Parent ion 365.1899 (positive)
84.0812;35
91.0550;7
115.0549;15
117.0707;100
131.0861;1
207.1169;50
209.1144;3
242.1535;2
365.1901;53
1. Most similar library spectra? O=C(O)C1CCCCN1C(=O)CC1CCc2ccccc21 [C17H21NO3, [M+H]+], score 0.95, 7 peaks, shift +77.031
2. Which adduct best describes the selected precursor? [M+H]+
3. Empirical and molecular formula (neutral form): C19H28N2O3S
4. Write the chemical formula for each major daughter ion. 117.0707 C9H9+, 115.0549 C9H7+, 84.0812 C5H10N+
5. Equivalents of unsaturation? 7
6. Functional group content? amide, sulfonamide, benzene ring, piperidine
7. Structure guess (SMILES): CCCS(=O)(=O)NC1CCN(C(=O)CC2CCc3ccccc32)CC1
8. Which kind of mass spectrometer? Bruker timsTOF Pro 2
9. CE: stepped 20/40/60 eV
10. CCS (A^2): 188.9
